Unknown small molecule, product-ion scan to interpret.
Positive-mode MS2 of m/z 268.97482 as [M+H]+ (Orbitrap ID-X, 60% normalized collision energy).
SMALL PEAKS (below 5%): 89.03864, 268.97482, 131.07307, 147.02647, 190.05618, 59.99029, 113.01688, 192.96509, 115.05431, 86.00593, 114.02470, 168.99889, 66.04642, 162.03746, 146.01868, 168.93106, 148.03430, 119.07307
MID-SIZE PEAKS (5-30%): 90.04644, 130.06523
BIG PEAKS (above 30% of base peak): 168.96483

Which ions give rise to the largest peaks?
168.96483 C7H6Br+, 90.04644 C7H6+, 89.03864 C7H5+
What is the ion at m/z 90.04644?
C7H6+
Which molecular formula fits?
C10H9BrN2S
SMILES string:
c1(Cc2cnc(N)s2)ccc(Br)cc1
